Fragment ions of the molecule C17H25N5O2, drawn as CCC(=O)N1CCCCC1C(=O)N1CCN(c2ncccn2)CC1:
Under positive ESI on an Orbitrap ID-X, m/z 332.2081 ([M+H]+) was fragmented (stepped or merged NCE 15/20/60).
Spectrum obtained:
mz,intensity
57.033,3
84.080,100
140.107,28
168.102,96
172.134,5
